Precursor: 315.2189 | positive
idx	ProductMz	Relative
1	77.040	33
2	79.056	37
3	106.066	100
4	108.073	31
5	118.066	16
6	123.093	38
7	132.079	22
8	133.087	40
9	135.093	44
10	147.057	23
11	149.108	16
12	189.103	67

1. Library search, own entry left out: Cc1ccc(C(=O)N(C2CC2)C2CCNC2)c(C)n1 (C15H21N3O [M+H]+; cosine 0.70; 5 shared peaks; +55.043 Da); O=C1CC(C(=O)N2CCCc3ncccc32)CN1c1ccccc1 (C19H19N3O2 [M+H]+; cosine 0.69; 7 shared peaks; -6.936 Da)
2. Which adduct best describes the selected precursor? [M+H]+
3. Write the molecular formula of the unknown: C18H26N4O
4. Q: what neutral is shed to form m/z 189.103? C7H14N2
5. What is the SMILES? Cc1nccn1CCCC(=O)Nc1cccc(N(C)C(C)C)c1
6. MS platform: Bruker timsTOF Pro 2
7. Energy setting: 60 eV
8. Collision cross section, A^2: 182.9
